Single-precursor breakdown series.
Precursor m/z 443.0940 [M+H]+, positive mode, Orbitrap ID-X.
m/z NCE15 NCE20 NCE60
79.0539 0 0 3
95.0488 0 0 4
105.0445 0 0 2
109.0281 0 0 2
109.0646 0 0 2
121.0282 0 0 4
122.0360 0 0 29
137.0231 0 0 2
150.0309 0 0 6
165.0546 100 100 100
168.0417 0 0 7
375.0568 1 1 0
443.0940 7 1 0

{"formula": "C21H19ClN4O3S", "smiles": "COc1cccc(C(=O)N(CCn2cccn2)c2nc3c(Cl)cccc3s2)c1OC"}
